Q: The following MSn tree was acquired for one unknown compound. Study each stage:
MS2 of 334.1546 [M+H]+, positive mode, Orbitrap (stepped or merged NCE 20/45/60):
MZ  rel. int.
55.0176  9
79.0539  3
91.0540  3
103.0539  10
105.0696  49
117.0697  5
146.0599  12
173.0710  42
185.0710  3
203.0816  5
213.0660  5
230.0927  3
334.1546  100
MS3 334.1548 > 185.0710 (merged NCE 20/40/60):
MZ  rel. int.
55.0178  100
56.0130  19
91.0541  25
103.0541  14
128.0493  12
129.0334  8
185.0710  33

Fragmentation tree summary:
C20H20N3O2+ -(C9H11NO)-> C11H9N2O+
Q: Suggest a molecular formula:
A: C20H19N3O2
Q: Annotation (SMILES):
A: CC(NC(=O)Cn1cnc(-c2ccccc2)cc1=O)c1ccccc1
